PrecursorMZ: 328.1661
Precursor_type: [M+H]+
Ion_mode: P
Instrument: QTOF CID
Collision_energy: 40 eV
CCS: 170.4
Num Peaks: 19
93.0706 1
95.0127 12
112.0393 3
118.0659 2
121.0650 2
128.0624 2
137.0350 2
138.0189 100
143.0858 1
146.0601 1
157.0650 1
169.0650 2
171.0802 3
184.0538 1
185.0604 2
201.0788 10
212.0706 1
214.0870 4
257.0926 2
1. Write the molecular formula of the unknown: C18H21N3O3
2. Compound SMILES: NC(=O)c1ccc(C(=O)NCc2ccc(CN3CCCC3)cc2)o1
